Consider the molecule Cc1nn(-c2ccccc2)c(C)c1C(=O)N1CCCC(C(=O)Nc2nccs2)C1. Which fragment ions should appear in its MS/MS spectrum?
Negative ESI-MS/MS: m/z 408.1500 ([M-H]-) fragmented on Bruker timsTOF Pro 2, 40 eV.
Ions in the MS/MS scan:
w, ≤ 5 %: 193.0437 214.0984 215.0821 381.1385
m, 5–30 %: 97.9945 171.0924 181.0431 210.0704 250.0984 278.1314
s, > 30 %: 99.0024 240.1146 350.1627 408.1512
Ion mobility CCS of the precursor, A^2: 196.6
